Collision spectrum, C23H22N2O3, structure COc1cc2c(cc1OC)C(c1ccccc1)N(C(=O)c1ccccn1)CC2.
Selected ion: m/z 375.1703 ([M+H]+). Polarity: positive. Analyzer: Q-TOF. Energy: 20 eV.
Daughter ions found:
tall:
241.123 [C16H17O2+] / 253.123 [C17H17O2+] / 375.171 [C23H23N2O3+]
medium:
284.116 [C16H16N2O3+]
short:
105.070 [C8H9+] / 123.056 [C6H7N2O+] / 135.055 [C7H7N2O+] / 209.096 [C15H13O+] / 222.103 [C16H14O+] / 238.100 [C16H14O2+] / 357.160 [C23H21N2O2+]
Collision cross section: 194.1
